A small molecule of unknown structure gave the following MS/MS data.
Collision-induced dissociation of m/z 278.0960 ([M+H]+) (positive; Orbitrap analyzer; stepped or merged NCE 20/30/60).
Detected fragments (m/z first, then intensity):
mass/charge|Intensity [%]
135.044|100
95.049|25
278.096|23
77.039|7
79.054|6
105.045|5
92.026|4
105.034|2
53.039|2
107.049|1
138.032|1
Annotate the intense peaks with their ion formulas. 135.044 C8H7O2+, 95.049 C6H7O+, 77.039 C6H5+. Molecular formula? C13H15N3O2S. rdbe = 8. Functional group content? amide; methoxy; benzene ring. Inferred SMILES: CCCc1nnc(NC(=O)c2ccccc2OC)s1.
